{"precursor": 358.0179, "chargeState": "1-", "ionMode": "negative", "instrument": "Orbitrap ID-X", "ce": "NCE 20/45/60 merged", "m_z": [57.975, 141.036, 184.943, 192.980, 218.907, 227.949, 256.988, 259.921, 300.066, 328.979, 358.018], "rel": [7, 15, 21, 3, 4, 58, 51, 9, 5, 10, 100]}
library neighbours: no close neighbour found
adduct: [M-H]-
candidate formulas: C11H13Cl2F2N3O4 (+0.2 ppm), C10H7F2N7O4S (+1.0 ppm), C14H15Cl2N3O2S (-2.9 ppm), C10H11Cl2N9S (+4.6 ppm); 70 CHNOPSFCl formulas within 5 ppm
formula: C14H15Cl2N3O2S
fragments: 328.979 C12H9Cl2N3O2S-; 184.943 C7HCl2NO-
groups: amide; benzene ring; aryl chloride
smiles: CCOc1c(Cl)cc(C(=O)Nc2nnc(C(C)C)s2)cc1Cl
